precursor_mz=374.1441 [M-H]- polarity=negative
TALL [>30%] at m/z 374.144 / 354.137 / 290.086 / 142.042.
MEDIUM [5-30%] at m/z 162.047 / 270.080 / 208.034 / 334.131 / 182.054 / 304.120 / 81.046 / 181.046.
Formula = C18H19F2N5O2
Fragments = 354.137 C18H17FN5O2-, 334.131 C18H16N5O2-, 290.086 C13H10F2N5O-, 270.080 C13H9FN5O-, 208.034 C9H4F2N3O-, 182.054 C8H6F2N3-, 162.047 C8H5FN3-, 142.042 C8H4N3-
Neutral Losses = FH (hydrogen fluoride) to 354.137
Rdbe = 11
Groups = amide; benzene ring; imidazole; pyrazole
Smiles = Cc1c(C(=O)Nc2ccc3[nH]c(C(F)F)nc3c2)cnn1C1CCOCC1
Instrument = Bruker timsTOF Pro 2
Collision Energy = 40 eV
Ccs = 184.6
